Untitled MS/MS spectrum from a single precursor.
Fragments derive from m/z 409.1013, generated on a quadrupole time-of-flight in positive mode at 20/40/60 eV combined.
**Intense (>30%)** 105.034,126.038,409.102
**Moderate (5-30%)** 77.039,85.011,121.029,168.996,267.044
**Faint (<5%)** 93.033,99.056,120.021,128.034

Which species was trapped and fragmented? [M+H]+. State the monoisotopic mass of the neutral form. 408.0926. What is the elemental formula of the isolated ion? C17H21N4O4S2+. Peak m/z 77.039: C6H5+. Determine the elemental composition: C17H20N4O4S2. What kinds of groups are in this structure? amide, lactam, sulfonamide, benzene ring, piperazine, thiazole. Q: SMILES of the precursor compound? Cc1nc(CCNC(=O)c2cccc(S(=O)(=O)N3CCNC(=O)C3)c2)cs1.
